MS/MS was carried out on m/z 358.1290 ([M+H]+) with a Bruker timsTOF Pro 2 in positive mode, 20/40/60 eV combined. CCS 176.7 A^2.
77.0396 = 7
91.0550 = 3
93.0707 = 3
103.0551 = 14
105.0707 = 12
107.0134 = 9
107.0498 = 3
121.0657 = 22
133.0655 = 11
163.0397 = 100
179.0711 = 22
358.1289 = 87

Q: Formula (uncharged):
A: C19H19NO6
Q: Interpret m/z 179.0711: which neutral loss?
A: C9H9NO3
Q: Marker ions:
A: 107.0498 = hydroxybenzyl, 91.0550 = benzyl/tropylium, 77.0396 = phenyl
Q: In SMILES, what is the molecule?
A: O=C(O)COc1ccc(CCNC(=O)c2cccc3c2OCCO3)cc1
Q: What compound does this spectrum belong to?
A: 2-(4-{2-[(2,3-dihydro-1,4-benzodioxin-5-yl)formamido]ethyl}phenoxy)acetic acid
